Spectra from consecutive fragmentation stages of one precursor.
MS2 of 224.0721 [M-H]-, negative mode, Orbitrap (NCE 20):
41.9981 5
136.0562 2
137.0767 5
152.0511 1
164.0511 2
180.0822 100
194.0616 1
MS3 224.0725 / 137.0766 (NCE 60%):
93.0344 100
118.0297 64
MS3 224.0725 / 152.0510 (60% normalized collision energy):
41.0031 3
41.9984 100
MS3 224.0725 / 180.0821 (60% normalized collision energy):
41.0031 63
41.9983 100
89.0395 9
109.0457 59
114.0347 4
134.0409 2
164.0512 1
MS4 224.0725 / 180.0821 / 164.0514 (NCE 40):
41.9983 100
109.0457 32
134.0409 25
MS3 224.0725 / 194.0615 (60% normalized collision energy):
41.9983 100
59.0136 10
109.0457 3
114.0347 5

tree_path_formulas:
C11H11FNO3-, minus FH5O3 gives C11H6N-
C11H11FNO3-, minus CO2 gives C10H11FNO-, minus CH4 gives C9H7FNO-
C11H11FNO3-, minus CH2O gives C10H9FNO2-
1. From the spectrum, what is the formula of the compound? C11H12FNO3
2. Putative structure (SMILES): CC(=O)NC(C(=O)O)c1ccc(F)c(C)c1
